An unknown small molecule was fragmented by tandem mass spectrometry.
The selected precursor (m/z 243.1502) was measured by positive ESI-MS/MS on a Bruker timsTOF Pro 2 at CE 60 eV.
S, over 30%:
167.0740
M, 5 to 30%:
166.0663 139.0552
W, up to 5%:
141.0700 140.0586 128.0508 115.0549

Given [M+H]+, one obtains M = 243.1502 - 1.0073 = 242.1429 Da.
For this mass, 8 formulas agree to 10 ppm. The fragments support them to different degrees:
C12H19FN2O2 -0.5 ppm, 4%
C7H20ClFN6 +3.0 ppm, 4%
C15H18N2O +4.2 ppm, 82%
Best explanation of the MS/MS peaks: C15H18N2O (+4.2 ppm, RDBE 8).
Assign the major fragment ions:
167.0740 C12H9N+, loss of C3H10NO
166.0663 C12H8N+, loss of C3H11NO
Identified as OCCCNC(c1ccccc1)c1ccccn1 (molecular formula C15H18N2O).
